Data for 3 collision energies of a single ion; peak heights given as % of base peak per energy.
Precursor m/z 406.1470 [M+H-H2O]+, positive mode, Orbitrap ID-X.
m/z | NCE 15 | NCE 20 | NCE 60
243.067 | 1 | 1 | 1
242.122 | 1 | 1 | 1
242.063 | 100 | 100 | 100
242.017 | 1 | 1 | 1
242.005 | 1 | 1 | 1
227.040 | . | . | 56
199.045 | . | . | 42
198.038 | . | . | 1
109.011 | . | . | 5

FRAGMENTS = 242.063 C14H12NOS+
FORMULA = C24H25NO4S
SMILES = COc1ccc(C(=O)CC(Sc2ccccc2N)c2ccc(OC)c(OC)c2)cc1
